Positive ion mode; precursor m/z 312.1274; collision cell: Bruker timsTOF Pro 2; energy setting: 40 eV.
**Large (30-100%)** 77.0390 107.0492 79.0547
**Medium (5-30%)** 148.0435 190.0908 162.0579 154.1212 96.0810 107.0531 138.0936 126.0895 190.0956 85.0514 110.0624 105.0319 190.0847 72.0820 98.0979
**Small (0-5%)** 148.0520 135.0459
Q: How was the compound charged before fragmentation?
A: [M+H]+
Q: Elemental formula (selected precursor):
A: C15H22NO4S+
Q: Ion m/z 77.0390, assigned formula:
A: C6H5+
Q: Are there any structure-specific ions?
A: 77.0390 = phenyl
Q: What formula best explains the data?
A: C15H21NO4S
Q: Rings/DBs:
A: 6
Q: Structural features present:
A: amide, sulfone, benzene ring
Q: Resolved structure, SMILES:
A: CCCN(C(=O)COc1ccccc1)C1CCS(=O)(=O)C1
